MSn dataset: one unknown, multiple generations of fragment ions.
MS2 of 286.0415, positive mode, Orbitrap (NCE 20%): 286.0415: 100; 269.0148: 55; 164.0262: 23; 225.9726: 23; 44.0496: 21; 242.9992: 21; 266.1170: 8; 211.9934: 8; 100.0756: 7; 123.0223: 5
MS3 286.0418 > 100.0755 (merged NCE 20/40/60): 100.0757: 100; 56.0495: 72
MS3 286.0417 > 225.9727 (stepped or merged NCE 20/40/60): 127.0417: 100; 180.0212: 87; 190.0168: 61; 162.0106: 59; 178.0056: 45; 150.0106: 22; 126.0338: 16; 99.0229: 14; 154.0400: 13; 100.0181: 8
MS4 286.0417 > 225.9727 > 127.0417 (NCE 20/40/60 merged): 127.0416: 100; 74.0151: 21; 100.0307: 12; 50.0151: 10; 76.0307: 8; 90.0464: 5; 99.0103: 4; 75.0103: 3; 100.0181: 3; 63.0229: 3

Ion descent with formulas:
C11H13ClN3O2S+ -(C2H8N2)-> C9H5ClNO2S+ -(ClO2S)-> C9H5N+
1. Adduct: [M+H]+
2. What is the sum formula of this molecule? C11H12ClN3O2S
3. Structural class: Organoheterocyclic compounds > Isoquinolines and derivatives
4. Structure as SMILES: NCCNS(=O)(=O)c1ccc(Cl)c2ccncc12
